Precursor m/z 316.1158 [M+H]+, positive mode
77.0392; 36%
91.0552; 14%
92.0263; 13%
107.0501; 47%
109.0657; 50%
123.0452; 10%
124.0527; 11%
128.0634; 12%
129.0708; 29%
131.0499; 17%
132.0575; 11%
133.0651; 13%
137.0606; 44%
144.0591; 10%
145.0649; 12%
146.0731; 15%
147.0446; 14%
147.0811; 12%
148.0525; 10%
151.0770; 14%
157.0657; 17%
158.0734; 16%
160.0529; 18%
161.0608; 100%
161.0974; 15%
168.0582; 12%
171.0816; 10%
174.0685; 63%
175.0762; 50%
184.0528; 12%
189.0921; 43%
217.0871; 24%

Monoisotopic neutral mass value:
315.1082
Formula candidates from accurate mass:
C15H16F3NO3 (+0.9 ppm), C18H15F2NO2 (+4.6 ppm), C15H19F2NO2S (-6.1 ppm), C10H23ClN3O4P (-9.4 ppm); 48 CHNOPSFCl formulas within 10 ppm
Provide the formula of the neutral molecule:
C15H16F3NO3
PRECURSOR_FORMULA:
C15H17F3NO3+
Proper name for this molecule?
(2'S,4R)-6-methoxy-N-(2,2,2-trifluoroethyl)-2,3-dihydrospiro[1-benzopyran-4,1'-cyclopropane]-2'-carboxamide
Putative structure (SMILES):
C1C(C(=O)NCC(F)(F)F)C12CCOc1ccc(OC)cc12
MS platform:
Bruker timsTOF Pro 2
Which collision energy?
40 eV
CCS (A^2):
164.9
